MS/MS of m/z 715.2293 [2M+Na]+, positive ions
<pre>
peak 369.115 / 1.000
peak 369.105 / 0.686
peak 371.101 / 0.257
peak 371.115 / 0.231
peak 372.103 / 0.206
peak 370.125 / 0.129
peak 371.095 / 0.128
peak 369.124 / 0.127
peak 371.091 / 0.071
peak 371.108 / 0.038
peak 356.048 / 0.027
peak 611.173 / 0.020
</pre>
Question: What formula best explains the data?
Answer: C17H19ClN4O2
Question: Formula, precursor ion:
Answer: C34H38Cl2N8NaO4+
Question: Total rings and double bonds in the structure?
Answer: 10
Question: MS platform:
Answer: Bruker timsTOF Pro 2
Question: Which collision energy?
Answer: 20/40/60 eV combined
Question: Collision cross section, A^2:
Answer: 261.7
